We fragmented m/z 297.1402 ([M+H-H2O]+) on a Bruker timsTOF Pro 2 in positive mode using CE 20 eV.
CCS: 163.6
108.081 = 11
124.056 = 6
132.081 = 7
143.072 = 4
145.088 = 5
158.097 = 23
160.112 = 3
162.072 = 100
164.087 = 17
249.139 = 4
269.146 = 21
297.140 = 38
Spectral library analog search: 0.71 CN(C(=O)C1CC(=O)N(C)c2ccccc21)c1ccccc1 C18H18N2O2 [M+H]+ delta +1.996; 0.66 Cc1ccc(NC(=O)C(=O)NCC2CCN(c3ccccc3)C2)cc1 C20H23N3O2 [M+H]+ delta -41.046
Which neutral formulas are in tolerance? C9H22N4O8 (-0.9 ppm), C18H19FN2O2 (+1.4 ppm), C13H28ClO4P (+6.7 ppm); 39 CHNOPSFCl formulas within 10 ppm
Which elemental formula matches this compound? C18H19FN2O2
Q: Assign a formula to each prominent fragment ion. 269.146 C17H18FN2+; 164.087 C10H11FN+; 162.072 C10H9FN+
Structure, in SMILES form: O=C1C(Nc2cccc(CO)c2)CCCN1c1ccccc1F
